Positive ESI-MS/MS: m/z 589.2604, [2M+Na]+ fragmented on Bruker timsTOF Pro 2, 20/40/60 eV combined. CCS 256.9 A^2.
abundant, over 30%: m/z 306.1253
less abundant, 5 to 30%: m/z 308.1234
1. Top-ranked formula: C13H21N3O2S
2. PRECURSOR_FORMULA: C26H42N6NaO4S2+
